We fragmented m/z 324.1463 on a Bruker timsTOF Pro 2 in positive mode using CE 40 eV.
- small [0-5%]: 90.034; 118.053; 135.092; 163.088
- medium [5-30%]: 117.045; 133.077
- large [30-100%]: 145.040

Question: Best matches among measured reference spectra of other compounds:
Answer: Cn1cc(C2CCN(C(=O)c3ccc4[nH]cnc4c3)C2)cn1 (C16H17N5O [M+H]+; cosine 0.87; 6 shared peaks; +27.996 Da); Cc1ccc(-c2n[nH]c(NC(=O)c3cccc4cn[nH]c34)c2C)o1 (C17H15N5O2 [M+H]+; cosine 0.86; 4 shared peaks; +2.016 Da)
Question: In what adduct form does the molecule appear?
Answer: [M+H]+
Question: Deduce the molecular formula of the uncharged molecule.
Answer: C17H17N5O2
Question: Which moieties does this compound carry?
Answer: amide; pyrimidine
Question: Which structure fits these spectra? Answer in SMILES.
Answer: O=C(NC1(c2ncccn2)CCOCC1)c1ccc2cccnn12
